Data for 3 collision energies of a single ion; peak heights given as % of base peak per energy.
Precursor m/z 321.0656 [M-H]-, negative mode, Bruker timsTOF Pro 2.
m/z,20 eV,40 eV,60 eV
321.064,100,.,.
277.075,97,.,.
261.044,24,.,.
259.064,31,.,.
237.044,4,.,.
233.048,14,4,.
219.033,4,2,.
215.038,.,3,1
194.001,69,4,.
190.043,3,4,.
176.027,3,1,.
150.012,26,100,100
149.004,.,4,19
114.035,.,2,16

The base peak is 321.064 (C15H14ClN2O4-) when the collision energy is low and 150.012 (C8H5ClN-) when it is high.
Fragments	277.075 C14H14ClN2O2-, 261.044 C13H10ClN2O2-, 259.064 C14H12ClN2O-, 233.048 C12H10ClN2O-, 150.012 C8H5ClN-, 149.004 C8H4ClN-, 114.035 C8H4N-
Formula	C15H15ClN2O4
Smiles	c1c(Cl)ccc2[nH]c(C(=O)N3CCOC(CC(=O)O)C3)cc12
